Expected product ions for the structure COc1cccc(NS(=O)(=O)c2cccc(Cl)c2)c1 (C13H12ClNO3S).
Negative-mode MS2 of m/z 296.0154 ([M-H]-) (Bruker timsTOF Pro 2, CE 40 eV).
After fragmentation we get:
90.0348|4[C6H4N-] 105.0214|2[C6H3NO-] 107.0383|40[C6H5NO-] 111.0015|12[C6H4Cl-] 121.0537|36[C7H7NO-] 122.0621|70[C7H8NO-] 174.9631|26[C6H4ClO2S-] 180.0466|3 181.0540|100 190.0198|26 216.0232|47.
CCS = 163.3
